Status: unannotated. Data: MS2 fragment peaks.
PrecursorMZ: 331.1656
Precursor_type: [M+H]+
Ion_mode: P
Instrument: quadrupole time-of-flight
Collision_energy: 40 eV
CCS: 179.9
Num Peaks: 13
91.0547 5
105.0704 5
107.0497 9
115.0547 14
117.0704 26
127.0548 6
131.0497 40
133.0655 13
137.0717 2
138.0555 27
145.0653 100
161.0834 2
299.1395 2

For [M+H]+ the neutral molecule weighs 331.1656 - 1.0073 = 330.1583.
Searched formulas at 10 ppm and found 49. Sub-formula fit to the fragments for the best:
C11H22N8O2S -1.0 ppm, 96%
C18H22N2O4 +1.1 ppm, 98%
C12H23N6O3P +4.2 ppm, 98%
C11H19FN8O3 +5.8 ppm, 97%
C16H19FN6O -6.4 ppm, 88%
Fragment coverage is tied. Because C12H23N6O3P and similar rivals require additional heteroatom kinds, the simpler C18H22N2O4 is chosen (+1.1 ppm; RDBE 9).
MS2 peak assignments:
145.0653 C10H9O+, loss of C8H14N2O3
138.0555 C7H8NO2+, loss of C11H15NO2
133.0655 C9H9O+, loss of C9H14N2O3
131.0497 C9H7O+, loss of C9H16N2O3
127.0548 C10H7+, loss of C8H16N2O4
117.0704 C9H9+, loss of C9H14N2O4
115.0547 C9H7+, loss of C9H16N2O4
107.0497 C7H7O+, loss of C11H16N2O3
91.0547 C7H7+, loss of C11H16N2O4; benzyl/tropylium
Cleavage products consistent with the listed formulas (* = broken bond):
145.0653 *CC1(*)COc2ccccc2C1
138.0555 *C(=O)c1cc(CCC)on1
133.0655 *C1(*)COc2ccccc2C1
131.0497 *C1(*)COc2ccccc2C1
The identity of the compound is CCCc1cc(C(=O)NC2(COC)COc3ccccc3C2)no1, formula C18H22N2O4.
Caveat: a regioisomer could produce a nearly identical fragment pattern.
